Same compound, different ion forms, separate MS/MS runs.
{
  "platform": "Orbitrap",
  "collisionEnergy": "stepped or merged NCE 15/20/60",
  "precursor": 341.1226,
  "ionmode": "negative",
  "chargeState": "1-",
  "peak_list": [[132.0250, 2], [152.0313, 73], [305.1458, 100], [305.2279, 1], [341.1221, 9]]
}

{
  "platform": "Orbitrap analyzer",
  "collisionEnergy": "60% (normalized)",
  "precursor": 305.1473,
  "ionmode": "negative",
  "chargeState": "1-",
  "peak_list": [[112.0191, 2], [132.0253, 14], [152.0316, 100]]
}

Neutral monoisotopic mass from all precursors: 306.1532 from 341.1226 as [M+Cl]-; 306.1546 from 305.1473 as [M-H]-.
Write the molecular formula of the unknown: C17H20F2N2O. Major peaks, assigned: from the [M+Cl]- precursor, 305.1458 C17H19F2N2O-; 152.0313 C8H4F2N-. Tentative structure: CC1(C)CCC(NC(=O)c2cc3c(F)cc(F)cc3[nH]2)CC1.
